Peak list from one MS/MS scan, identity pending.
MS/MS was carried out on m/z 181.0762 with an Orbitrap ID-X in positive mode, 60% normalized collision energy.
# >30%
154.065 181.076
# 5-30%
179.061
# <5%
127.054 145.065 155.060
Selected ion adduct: [M+H]+. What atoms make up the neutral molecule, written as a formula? C12H8N2. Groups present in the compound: benzene ring; pyridine. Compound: 1,10-phenanthroline. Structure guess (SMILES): c1cnc2c(c1)ccc1cccnc12.
